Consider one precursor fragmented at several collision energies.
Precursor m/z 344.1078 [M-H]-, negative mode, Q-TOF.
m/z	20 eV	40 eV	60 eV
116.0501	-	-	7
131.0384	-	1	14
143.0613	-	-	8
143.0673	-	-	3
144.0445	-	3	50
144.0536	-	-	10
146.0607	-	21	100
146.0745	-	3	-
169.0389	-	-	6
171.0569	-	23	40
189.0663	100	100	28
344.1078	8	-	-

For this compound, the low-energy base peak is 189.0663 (C10H9N2O2-) and the high-energy base peak is 146.0607 (C9H8NO-).
1. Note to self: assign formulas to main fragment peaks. 189.0663 C10H9N2O2-; 171.0569 C10H7N2O-; 146.0607 C9H8NO-; 131.0384 C8H5NO-
2. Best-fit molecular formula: C17H19N3O3S
3. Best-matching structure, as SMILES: CC(C(=O)NC1CCCc2[nH]c(=O)c(C(N)=O)cc21)c1cccs1
4. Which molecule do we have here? 2-oxo-5-[2-(thiophen-2-yl)propanamido]-1,2,5,6,7,8-hexahydroquinoline-3-carboxamide
